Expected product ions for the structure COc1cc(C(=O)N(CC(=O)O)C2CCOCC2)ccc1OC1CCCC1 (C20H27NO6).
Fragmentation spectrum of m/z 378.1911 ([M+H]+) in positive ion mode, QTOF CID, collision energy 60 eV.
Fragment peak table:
65.0388; 5 "C5H5+"
67.0546; 4 "C5H7+"
77.0384; 18 "C6H5+"
80.0257; 4 "C5H4O+"
93.0339; 11 "C6H5O+"
95.0493; 5 "C6H7O+"
108.0207; 32 "C6H4O2+"
123.0443; 73 "C7H7O2+"
136.0153; 5 "C7H4O3+"
151.0394; 100 "C8H7O3+"
